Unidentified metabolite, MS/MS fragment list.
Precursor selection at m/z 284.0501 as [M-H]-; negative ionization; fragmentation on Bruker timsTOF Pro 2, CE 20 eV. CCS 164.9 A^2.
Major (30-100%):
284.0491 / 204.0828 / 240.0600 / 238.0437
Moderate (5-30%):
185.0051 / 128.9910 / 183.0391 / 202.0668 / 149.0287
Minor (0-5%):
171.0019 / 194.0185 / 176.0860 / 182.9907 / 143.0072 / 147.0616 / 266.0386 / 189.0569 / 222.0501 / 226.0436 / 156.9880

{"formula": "C13H13ClFNO3", "smiles": "O=C(O)CN(CC1CC1)C(=O)c1ccc(F)c(Cl)c1"}
